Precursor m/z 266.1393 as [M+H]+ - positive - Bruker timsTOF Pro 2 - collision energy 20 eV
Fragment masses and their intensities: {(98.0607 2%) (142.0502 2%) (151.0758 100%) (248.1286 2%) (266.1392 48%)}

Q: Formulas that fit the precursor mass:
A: C7H19N7O2S (-0.3 ppm), C14H19NO4 (+2.3 ppm), C15H20FNS (+7.4 ppm), C14H20ClN3 (-9.6 ppm); 13 CHNOPSFCl formulas within 10 ppm
Q: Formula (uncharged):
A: C14H19NO4
Q: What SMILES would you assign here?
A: CCc1cc(C(=O)N2CCC(C(=O)O)C2)oc1CC
